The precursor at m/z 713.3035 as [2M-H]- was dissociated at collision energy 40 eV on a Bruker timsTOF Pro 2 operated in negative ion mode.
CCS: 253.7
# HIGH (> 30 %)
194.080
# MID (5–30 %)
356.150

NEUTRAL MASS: 357.1552
FORMULA: C18H22F3NO3
FRAGMENTS: 194.080 C8H11F3NO-
NAME: 2-methyl-2-phenyl-3-{[3-(trifluoromethyl)cyclohexyl]formamido}propanoic acid
SMILES: CC(CNC(=O)C1CCCC(C(F)(F)F)C1)(C(=O)O)c1ccccc1
